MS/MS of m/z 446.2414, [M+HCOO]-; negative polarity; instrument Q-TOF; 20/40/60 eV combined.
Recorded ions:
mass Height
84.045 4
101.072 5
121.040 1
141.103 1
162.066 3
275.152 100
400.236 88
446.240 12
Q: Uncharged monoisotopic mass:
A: 401.2427
Q: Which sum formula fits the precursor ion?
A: C22H32N5O5-
Q: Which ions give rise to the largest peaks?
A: 400.236 C21H30N5O3-; 275.152 C14H19N4O2-; 101.072 C4H9N2O-; 84.045 C4H6NO-
Q: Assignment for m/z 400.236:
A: C21H30N5O3-
Q: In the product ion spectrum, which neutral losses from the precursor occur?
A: CH2O2 (formic acid from the adduct) to 400.236
Q: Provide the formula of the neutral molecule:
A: C21H31N5O3
Q: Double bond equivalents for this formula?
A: 9
Q: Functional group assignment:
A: amide, urea, pyridine, pyrrolidine
Q: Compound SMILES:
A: O=C(CCCNC(=O)NC1CCCCC1)NC1CCN(C(=O)c2ccccn2)C1
